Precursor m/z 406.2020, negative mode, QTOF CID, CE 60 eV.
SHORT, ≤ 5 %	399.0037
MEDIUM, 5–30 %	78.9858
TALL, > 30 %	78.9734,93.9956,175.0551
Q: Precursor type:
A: [M+HCOO]-
Q: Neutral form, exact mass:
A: 361.2035
Q: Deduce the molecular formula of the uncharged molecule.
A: C16H31N3O4S
Q: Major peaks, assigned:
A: 93.9956 CH4NO2S-; 78.9858 CH3O2S-; 78.9734 HNO2S-
Q: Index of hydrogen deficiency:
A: 3
Q: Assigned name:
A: N-[(1-methanesulfonylpyrrolidin-3-yl)methyl]-4-propoxyazepane-1-carboxamide
Q: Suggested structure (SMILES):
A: CCCOC1CCCN(C(=O)NCC2CCN(S(C)(=O)=O)C2)CC1
